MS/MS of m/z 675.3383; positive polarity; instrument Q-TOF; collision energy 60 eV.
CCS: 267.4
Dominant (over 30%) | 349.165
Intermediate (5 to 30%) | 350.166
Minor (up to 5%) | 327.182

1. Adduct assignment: [2M+Na]+
2. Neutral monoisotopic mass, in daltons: 326.1743
3. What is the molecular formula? C18H22N4O2
